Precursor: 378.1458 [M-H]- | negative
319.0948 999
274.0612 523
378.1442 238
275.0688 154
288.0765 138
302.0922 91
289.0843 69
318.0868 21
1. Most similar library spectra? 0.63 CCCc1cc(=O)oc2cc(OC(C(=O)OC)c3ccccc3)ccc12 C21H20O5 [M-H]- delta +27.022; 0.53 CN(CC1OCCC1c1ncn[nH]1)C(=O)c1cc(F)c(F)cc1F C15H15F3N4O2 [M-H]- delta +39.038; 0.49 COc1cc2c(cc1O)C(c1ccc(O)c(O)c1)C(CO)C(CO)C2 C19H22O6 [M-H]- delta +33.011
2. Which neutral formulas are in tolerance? C21H21N3O4 (-0.3 ppm), C12H23FN7O4P (-0.6 ppm), C14H26F4NO4P (-1.3 ppm), C22H22FN3S (+3.2 ppm); 45 CHNOPSFCl formulas within 5 ppm
3. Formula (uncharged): C21H21N3O4
4. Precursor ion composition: C21H20N3O4-
5. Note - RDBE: 13
6. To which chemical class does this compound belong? Diazanaphthalenes / Benzodiazines
7. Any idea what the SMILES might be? C#Cc1cccc(Nc2ncnc3cc(OCCOC)c(OCCO)cc23)c1
8. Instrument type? Orbitrap ID-X
9. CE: NCE 30%
